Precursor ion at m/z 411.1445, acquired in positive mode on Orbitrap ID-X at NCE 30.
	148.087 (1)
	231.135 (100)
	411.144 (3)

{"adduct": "[M+H]+", "neutral_mass": "410.1370", "candidate_formulas": "C16H27F5O2S2 (-0.1 ppm), C15H30Cl2F2N2O2S (-0.2 ppm), C19H19ClN8O (+0.5 ppm), C18H31ClO4S2 (+4.9 ppm); 95 CHNOPSFCl formulas within 5 ppm", "formula": "C19H19ClN8O", "fragments": "231.135 C11H15N6+", "smiles": "Cc1nc2cncc(N3CCN(Cc4nc5ccc(Cl)cc5c(=O)[nH]4)CC3)n2n1"}
